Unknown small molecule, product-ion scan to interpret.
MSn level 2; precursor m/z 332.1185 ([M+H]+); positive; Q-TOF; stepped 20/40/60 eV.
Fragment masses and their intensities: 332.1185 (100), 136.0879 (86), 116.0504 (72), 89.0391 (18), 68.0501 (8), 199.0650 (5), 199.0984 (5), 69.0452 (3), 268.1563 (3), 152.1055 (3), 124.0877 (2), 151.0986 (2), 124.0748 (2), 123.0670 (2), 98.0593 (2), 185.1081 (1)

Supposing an [M+H]+ ion, M works out to 332.1185 - 1.0073 = 331.1112 Da.
Filtering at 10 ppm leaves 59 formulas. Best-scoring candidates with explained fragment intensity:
C12H18FN5O3S -0.6 ppm, 100%
C10H12F3N9O -1.4 ppm, 99%
C13H11F2N9 +2.0 ppm, 99%
C13H22N3O3PS -2.2 ppm, 100%
C15H17N5O2S +2.8 ppm, 100%
Explained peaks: C15H17N5O2S ties C12H18FN5O3S. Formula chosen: C15H17N5O2S (+2.8 ppm, RDBE 10).
Interpreting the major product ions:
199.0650 C7H11N4OS+, loss of C8H7NO
136.0879 C7H10N3+, loss of C8H8N2O2S
116.0504 C8H6N+, loss of C7H12N4O2S
89.0391 C7H5+, loss of C8H13N5O2S
68.0501 C4H6N+, loss of C11H12N4O2S
Which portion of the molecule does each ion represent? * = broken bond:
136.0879 *C1CCCn2nc(C)nc21
116.0504 *Cc1cccc(C#N)c1
89.0391 *Cc1cccc(*)c1
This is 1-(3-cyanophenyl)-N-{2-methyl-5H,6H,7H,8H-[1,2,4]triazolo[1,5-a]pyridin-8-yl}methanesulfonamide (C15H17N5O2S): O=S(=O)(Cc1cccc(C#N)c1)NC1CCCn2nc(C)nc21
